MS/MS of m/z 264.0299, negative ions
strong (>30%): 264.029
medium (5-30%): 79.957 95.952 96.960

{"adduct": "[M-H]-", "candidate_formulas": "C7H11N3O6S (+1.2 ppm), C10H16ClNOS2 (+3.7 ppm), C10H10F3NO2S (-4.7 ppm); 20 CHNOPSFCl formulas within 5 ppm", "formula": "C7H11N3O6S", "precursor_ion": "C7H10N3O6S-", "fragments": "96.960 HO4S-; 95.952 O4S-; 79.957 O3S-", "class": "Amino acids, peptides, and analogues", "smiles": "O=C1N2CC(CCC2C(N)=O)N1OS(=O)(=O)O", "name": "Avibactam", "instrument": "Orbitrap ID-X", "collision_energy": "20% (normalized)"}
